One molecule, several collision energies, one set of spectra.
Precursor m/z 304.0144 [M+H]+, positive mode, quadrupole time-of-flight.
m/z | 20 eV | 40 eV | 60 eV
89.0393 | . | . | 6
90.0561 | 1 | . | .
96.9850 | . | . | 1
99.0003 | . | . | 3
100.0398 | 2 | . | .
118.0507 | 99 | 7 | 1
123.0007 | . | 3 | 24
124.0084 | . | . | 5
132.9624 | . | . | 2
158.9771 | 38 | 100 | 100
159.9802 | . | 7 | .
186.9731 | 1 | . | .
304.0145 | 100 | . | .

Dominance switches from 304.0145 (C12H12Cl2NO4+) to 158.9771 (C7H5Cl2+) across the collision energy range.
Formula	C12H11Cl2NO4
Smiles	O=C(Cc1c(Cl)cccc1Cl)N1CC(O)(C(=O)O)C1
